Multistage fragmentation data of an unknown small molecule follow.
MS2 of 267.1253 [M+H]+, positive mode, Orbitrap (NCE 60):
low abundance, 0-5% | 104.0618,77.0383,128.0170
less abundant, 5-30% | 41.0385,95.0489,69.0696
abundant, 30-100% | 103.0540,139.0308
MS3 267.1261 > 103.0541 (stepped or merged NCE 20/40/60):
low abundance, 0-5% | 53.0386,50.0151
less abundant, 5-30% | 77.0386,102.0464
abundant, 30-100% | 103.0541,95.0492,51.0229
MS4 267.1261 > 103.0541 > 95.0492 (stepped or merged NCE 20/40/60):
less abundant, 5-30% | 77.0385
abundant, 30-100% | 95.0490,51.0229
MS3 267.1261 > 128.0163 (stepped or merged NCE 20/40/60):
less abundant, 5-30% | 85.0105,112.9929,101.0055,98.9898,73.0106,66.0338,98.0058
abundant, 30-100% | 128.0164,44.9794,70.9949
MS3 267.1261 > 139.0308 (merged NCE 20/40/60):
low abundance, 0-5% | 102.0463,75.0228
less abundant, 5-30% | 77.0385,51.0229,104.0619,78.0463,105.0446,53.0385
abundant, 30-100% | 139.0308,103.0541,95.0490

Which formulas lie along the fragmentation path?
C14H20ClN2O+ -(C6H13ClN2O)-> C8H7+
C14H20ClN2O+ -(C6H12N2O)-> C8H8Cl+
Candidate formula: C14H19ClN2O. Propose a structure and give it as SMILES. O=C(NCCc1cccc(Cl)c1)NCC1CCC1.
